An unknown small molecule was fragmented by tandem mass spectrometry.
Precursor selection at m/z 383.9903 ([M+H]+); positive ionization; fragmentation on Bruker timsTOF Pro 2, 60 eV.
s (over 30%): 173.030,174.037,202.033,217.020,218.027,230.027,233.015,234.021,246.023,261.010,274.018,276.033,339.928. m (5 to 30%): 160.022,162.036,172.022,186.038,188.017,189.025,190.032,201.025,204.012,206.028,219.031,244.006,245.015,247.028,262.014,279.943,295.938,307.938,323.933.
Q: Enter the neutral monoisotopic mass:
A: 382.9827
Q: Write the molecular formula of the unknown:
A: C15H14BrNO4S
Q: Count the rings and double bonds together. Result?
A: 9
Q: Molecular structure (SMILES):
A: CCOc1cc(C=Cc2ncc(C(=O)O)s2)cc(Br)c1OC
